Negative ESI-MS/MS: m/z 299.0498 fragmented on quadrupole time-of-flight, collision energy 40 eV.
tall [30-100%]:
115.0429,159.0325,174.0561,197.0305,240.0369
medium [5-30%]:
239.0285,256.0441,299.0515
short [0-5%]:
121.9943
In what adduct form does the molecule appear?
[M-H]-
Determine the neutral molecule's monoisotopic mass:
300.0569
Precursor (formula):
C15H11N2O3S-
Key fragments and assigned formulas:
240.0369 C13H8N2OS-, 239.0285 C13H7N2OS-, 121.9943 C5H2N2S-
How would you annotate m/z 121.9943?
C5H2N2S-
What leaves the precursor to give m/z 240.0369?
C2H3O2
Identify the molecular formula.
C15H12N2O3S
RDB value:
11
Structural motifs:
ester; methoxy; benzene ring; thiophene; pyrimidine
Suggested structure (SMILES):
COC(=O)c1ccc(Cc2nc3ccsc3c(=O)[nH]2)cc1
